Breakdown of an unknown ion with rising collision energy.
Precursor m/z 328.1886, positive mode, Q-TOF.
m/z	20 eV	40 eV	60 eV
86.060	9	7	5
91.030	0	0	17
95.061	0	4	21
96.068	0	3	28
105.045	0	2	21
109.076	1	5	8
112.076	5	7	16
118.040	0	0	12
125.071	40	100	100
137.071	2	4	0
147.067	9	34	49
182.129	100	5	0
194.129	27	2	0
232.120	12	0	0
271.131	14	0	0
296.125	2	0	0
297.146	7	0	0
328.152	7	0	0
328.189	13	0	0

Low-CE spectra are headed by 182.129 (C9H16N3O+); high-CE spectra are headed by 125.071 (C6H9N2O+).
Q: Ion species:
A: [M+H]+
Q: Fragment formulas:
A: 271.131 C13H15N6O+, 232.120 C11H14N5O+, 194.129 C10H16N3O+, 182.129 C9H16N3O+, 147.067 C7H7N4+, 125.071 C6H9N2O+, 118.040 C6H4N3+, 112.076 C6H10NO+
Q: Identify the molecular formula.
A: C16H21N7O
Q: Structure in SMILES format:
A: c1(C#N)cc(C)nc(NCC2OCCN(C)C2c2ccnn2C)n1
